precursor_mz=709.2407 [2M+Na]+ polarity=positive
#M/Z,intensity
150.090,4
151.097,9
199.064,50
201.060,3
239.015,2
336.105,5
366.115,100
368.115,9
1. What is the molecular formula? C16H22FNO4S
2. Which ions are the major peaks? 366.115 C16H22FNNaO4S+; 150.090 C7H13NNaO+
3. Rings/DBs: 6
4. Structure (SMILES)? C(=O)(NC(C)(C)C)C(C)S(=O)Cc1cc(F)cc2c1OCOC2
5. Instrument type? Bruker timsTOF Pro 2
6. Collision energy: stepped 20/40/60 eV
7. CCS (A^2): 262.5
